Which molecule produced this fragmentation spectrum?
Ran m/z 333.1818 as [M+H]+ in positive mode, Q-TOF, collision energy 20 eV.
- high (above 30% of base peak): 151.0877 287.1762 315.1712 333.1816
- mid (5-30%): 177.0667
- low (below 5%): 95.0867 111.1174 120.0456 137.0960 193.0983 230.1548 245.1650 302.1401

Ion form [M+H]+; neutral M computed as 333.1818 - 1.0073 = 332.1745.
Within 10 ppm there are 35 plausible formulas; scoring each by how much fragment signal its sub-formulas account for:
C11H24N8O2S +0.7 ppm, 97%
C18H24N2O4 +2.8 ppm, 100%
C16H21FN6O -4.7 ppm, 100%
Coverage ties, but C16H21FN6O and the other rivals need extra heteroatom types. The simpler C18H24N2O4 is right (+2.8 ppm; RDBE 8).
Candidate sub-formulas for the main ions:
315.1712 C18H23N2O3+, loss of water (H2O)
287.1762 C17H23N2O2+, loss of formic acid (or H2O + CO) (CH2O2)
230.1548 C15H20NO+, loss of C3H5NO3
193.0983 C10H13N2O2+, loss of C8H12O2
177.0667 C9H9N2O2+, loss of C9H16O2
151.0877 C8H11N2O+, loss of C10H14O3
120.0456 C7H6NO+, loss of C11H19NO3
The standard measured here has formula C18H24N2O4 and structure CNC(=O)c1ccc(NC(=O)CC2(C(=O)O)CCCCCC2)cc1.
